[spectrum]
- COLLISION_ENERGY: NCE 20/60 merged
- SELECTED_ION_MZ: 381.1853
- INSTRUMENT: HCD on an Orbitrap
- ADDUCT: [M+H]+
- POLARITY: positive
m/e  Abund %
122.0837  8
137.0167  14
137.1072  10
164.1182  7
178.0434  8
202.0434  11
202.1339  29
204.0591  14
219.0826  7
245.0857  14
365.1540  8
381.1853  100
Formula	C20H24N6S
Smiles	CC(C)(C)c1ccc(N2CC3CN(c4nc5cnccc5s4)CC3C2)nn1
